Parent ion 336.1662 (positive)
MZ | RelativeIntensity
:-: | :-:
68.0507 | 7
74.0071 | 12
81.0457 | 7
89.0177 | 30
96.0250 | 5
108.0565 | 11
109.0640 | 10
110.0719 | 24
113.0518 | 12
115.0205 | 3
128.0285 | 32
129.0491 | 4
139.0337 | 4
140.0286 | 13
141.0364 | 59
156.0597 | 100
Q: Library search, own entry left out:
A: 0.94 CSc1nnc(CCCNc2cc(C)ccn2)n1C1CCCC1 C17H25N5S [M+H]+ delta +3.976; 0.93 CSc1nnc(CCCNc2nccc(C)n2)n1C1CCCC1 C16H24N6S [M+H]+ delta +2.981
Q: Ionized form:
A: [M+H]+
Q: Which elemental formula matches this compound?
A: C16H22FN5S
Q: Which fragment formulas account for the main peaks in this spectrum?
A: 156.0597 C6H10N3S+; 141.0364 C5H7N3S+; 128.0285 C4H6N3S+
Q: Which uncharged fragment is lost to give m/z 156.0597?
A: C10H13FN2
Q: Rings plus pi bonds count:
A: 8
Q: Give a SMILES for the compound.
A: n1nc(CCCNc2ncccc2F)n(C2CCCC2)c1SC
Q: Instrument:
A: Bruker timsTOF Pro 2
Q: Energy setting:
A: 60 eV
Q: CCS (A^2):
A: 178.2
